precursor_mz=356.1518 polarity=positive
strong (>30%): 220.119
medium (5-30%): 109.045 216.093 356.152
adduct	[M+H]+
formula	C18H18FN5O2
precursor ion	C18H19FN5O2+
fragments	220.119 C10H14N5O+; 216.093 C12H11FN3+; 109.045 C7H6F+
smiles	Cc1cc(NC(=O)Cc2ccc(F)cc2)n(-c2nc(=O)c(C)c(C)[nH]2)n1
instrument	Orbitrap ID-X
collision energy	30% (normalized)
